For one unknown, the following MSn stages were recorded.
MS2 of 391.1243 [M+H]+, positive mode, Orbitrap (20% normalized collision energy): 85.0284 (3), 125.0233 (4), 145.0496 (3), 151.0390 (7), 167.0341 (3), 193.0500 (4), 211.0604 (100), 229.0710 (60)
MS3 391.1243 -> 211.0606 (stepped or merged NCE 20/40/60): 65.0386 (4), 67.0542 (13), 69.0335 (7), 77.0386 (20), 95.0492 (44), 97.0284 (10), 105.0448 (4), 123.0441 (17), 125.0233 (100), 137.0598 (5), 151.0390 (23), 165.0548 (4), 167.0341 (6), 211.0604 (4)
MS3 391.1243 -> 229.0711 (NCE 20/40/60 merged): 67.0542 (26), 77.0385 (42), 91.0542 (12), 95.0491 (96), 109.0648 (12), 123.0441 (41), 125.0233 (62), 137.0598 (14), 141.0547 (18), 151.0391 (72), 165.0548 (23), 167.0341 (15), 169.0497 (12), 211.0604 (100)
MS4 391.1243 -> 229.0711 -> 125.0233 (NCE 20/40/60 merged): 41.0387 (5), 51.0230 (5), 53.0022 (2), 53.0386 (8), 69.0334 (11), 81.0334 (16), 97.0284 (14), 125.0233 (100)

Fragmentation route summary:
C16H23O11+ -(C6H12O6)-> C10H11O5+
C16H23O11+ -(C6H10O5)-> C10H13O6+ -(C4H8O3)-> C6H5O3+
Which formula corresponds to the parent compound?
C16H22O11
Can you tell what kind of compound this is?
Organic oxygen compounds / Organooxygen compounds
SMILES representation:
CC1OC(=O)CC2C(C(=O)O)=COC(OC3OC(CO)C(O)C(O)C3O)C12
What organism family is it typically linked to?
Oleaceae
